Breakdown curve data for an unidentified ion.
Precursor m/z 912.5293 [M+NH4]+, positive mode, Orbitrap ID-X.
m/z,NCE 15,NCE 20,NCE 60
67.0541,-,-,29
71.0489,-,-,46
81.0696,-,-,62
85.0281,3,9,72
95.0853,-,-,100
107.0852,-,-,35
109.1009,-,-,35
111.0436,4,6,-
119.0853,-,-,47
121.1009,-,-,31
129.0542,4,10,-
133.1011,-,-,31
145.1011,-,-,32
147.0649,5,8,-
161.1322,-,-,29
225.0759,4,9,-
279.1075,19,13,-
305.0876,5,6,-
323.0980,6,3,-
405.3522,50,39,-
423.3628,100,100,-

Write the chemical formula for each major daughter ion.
423.3628 C30H47O+; 405.3522 C30H45+; 85.0281 C4H5O2+; 81.0696 C6H9+; 71.0489 C4H7O+; 67.0541 C5H7+
Formula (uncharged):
C47H74O16
Which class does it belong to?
Lipids and lipid-like molecules > Prenol lipids > Terpene glycosides
Enter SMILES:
CC1OC(OC2C(O)C(C(=O)O)OC(OC3CCC4(C)C(CCC5(C)C4C=CC4=C6CC(C)(C)CC(O)C6(C)CCC45C)C3(C)C)C2OC2OCC(O)C(O)C2O)C(O)C(O)C1O
